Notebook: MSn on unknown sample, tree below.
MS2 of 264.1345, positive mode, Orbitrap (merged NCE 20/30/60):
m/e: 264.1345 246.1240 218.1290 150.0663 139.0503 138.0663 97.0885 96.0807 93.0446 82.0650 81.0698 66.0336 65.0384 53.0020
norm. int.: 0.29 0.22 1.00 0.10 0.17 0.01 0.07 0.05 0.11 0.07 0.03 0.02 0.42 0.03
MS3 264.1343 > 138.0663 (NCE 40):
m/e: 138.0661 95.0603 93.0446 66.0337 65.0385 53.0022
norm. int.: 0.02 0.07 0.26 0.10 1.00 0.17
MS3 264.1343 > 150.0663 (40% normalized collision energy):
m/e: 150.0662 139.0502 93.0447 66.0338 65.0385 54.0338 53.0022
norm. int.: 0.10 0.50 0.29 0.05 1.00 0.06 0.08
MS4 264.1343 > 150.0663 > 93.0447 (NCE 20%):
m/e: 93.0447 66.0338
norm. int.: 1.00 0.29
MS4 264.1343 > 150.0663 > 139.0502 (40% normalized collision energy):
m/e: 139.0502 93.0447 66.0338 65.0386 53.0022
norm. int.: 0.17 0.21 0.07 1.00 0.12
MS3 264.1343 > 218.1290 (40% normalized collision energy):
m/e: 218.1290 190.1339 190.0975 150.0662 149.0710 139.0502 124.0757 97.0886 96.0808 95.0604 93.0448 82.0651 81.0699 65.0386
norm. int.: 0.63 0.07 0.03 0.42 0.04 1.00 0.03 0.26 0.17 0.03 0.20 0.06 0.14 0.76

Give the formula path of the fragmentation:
C13H18N3O3+ -(C7H10O2)-> C6H8N3O+
C13H18N3O3+ -(C6H10O2)-> C7H8N3O+ -(C2H3NO)-> C5H5N2+
C13H18N3O3+ -(CH2O2)-> C12H16N3O+
How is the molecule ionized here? [M+H]+
What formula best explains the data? C13H17N3O3
Canonical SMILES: Cc1ccc(C(=O)N2CCCC(C)(C(=O)O)C2)nn1
Q: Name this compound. 3-methyl-1-(6-methylpyridazine-3-carbonyl)piperidine-3-carboxylic acid
